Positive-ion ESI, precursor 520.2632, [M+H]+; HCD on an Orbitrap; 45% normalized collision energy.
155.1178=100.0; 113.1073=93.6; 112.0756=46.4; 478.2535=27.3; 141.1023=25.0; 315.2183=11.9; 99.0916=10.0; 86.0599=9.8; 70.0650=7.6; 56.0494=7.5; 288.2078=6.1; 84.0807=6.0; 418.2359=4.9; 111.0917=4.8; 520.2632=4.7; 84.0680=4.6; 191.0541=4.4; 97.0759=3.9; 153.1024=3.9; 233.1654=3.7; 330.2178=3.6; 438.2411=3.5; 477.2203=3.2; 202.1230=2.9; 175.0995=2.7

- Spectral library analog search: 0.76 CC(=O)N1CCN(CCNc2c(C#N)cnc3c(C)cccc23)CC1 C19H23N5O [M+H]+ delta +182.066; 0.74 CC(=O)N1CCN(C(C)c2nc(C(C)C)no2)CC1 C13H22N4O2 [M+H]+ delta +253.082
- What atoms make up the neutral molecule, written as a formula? C25H32F3N7O2
- What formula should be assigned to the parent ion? C25H33F3N7O2+
- Which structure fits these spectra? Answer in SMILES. CC(=O)N1CCN(CCOc2ccc(C3CCN(C4=Nn5c(nnc5C(F)(F)F)CC4)CC3)cc2)CC1
